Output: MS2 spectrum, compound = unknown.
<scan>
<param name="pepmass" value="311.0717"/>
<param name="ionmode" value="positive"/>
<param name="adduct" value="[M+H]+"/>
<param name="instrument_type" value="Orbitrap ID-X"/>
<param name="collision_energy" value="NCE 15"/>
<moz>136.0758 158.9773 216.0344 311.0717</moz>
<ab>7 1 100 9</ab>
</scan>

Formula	C15H16Cl2N2O
Groups	secondary amine, benzene ring, pyridine, aryl chloride
Smiles	Clc1cccc(CNCCCOc2ccccn2)c1Cl
